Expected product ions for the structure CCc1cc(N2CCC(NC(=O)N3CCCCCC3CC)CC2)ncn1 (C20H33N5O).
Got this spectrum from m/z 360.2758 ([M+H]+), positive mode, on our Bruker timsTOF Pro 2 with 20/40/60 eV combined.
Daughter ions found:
[136.088,11] (C7H10N3+)
[154.124,8] (C9H16NO+)
[190.135,14] (C11H16N3+)
[218.117,3] (C11H14N4O+)
[233.141,100] (C12H17N4O+)
[360.278,67] (C20H34N5O+)
CCS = 197.2
